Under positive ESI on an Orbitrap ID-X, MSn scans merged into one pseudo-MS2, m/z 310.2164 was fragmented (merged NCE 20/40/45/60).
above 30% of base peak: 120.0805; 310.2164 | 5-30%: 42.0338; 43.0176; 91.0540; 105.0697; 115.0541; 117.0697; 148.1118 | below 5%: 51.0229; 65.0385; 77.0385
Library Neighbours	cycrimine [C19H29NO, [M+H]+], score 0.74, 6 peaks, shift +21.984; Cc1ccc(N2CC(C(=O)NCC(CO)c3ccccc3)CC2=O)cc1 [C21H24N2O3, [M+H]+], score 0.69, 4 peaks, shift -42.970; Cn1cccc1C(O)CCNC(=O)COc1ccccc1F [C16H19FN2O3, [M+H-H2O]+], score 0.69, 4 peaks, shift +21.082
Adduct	[M+H]+
Formula	C21H27NO
Fragments	148.1118 C10H14N+, 120.0805 C8H10N+, 117.0697 C9H9+, 105.0697 C8H9+, 42.0338 C2H4N+
Smiles	CC1C(c2ccccc2)N(C)C(c2ccccc2)C(C)C1(C)O
Name	1,3,4,5-tetramethyl-2,6-diphenylpiperidin-4-ol
